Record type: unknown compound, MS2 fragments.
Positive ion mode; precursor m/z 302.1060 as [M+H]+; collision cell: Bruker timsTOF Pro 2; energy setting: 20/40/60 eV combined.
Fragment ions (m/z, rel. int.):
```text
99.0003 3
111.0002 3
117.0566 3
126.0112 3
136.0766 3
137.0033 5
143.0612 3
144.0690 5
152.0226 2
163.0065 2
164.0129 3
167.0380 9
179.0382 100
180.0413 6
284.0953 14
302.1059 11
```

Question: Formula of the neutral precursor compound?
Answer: C16H16ClN3O
Question: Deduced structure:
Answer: Cn1c(CNc2cccc(CO)c2)nc2cc(Cl)ccc21
Question: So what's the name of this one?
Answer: (3-{[(5-chloro-1-methyl-1H-1,3-benzodiazol-2-yl)methyl]amino}phenyl)methanol
